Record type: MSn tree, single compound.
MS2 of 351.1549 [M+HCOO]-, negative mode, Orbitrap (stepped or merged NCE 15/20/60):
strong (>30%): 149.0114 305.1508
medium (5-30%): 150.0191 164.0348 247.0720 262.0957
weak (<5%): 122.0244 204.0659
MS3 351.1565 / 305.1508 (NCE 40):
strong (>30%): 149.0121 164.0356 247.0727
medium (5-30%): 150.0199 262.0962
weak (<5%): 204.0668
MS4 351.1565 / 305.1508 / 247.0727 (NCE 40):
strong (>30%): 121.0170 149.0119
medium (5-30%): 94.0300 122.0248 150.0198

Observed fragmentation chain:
C17H23N2O6-, minus CH2O2 gives C16H21N2O4-, minus C4H10 gives C12H11N2O4-
formula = C16H22N2O4
smiles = C1CC(=O)NC(C(=O)Nc2ccc(OC(C)C)c(OC)c2)C1
